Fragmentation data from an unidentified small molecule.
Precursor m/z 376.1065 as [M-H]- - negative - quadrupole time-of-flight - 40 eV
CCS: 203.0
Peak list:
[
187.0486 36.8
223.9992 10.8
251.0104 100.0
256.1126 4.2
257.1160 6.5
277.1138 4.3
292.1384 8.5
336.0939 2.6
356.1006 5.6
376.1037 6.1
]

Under [M-H]-, neutral M equals 376.1065 + 1.0073 = 377.1138 Da.
Entry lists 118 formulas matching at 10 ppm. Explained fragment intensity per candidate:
C15H22F2N3O2PS -0.2 ppm, 100%
C10H24ClN5O6S +0.5 ppm, 95%
C16H22ClF2N3OS -0.6 ppm, 98%
C14H18F3N5O2S +1.2 ppm, 100%
C10H20N9O3PS -2.6 ppm, 95%
Result: C14H18F3N5O2S (+1.2 ppm, RDBE 7). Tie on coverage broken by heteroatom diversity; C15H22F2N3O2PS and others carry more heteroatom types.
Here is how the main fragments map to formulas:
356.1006 C14H16F2N5O2S-, loss of hydrogen fluoride (FH)
277.1138 C13H17N4OS-, loss of CF3NO
251.0104 C8H6F3N2O2S-, loss of C6H11N3
Output: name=4-({[4-methyl-5-(propan-2-yl)-4H-1,2,4-triazol-3-yl]methyl}amino)-3-(trifluoromethyl)benzene-1-sulfonamide; formula=C14H18F3N5O2S; smiles=CC(C)c1nnc(CNc2ccc(S(N)(=O)=O)cc2C(F)(F)F)n1C
